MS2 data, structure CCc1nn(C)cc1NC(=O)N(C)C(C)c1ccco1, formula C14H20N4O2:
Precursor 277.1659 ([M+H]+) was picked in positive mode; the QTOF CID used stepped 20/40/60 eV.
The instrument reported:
95.0511:8[C6H7O+] 124.0513:10[C5H6N3O+] 137.0589:3[C8H9O2+] 152.0829:100[C7H10N3O+] 277.1663:12[C14H21N4O2+]
CCS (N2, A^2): 167.8
